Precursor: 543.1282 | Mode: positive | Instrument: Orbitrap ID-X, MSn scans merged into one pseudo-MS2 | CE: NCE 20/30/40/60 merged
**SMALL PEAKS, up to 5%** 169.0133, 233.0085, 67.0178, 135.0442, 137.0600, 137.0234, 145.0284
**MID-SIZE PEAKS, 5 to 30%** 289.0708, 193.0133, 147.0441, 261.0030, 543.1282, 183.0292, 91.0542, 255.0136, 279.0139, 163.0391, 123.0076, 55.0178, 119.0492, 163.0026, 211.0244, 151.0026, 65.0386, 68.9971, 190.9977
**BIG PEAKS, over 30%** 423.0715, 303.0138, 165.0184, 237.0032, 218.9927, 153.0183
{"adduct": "[M+H]+", "neutral_mass": "542.1213", "formula": "C30H22O10", "name": "Rhusflavone", "smiles": "O=C1CC(c2ccc(O)cc2)Oc2cc(O)c(-c3c(O)cc(O)c4c3OC(c3ccc(O)cc3)CC4=O)c(O)c21"}
